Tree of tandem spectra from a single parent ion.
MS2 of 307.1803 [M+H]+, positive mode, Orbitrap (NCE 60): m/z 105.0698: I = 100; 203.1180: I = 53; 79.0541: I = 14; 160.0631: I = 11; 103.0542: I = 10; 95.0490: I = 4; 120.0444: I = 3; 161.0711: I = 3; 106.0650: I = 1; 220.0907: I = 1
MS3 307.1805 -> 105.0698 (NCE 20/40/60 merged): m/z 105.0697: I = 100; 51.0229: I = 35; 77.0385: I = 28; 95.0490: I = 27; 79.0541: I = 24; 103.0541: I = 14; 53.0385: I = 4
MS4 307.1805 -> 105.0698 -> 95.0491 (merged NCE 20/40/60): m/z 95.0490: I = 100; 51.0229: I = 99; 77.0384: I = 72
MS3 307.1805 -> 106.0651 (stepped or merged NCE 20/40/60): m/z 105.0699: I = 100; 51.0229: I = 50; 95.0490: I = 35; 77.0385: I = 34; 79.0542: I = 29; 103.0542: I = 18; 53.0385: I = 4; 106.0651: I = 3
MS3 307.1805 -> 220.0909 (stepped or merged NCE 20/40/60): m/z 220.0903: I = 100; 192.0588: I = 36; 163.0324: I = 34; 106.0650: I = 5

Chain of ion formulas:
C20H23N2O+ -(C12H14N2O)-> C8H9+
Anyone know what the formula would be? C20H22N2O
Give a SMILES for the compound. CCCCc1nc2ccccc2c(=O)n1CCc1ccccc1
